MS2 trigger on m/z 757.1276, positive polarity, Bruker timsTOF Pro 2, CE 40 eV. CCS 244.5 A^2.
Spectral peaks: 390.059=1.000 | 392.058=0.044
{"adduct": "[2M+Na]+", "neutral_mass": "367.0690", "formula": "C17H15F2NO4S"}
